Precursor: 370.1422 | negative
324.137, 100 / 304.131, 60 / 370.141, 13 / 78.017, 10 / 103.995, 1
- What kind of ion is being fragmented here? [M+HCOO]-
- Neutral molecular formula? C13H22F3N3OS
- Can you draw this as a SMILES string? O=C(NCC(F)(F)F)NCC1(N2CCSCC2)CCCC1
- Instrument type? Bruker timsTOF Pro 2
- CE: stepped 20/40/60 eV
- Collision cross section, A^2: 181.7
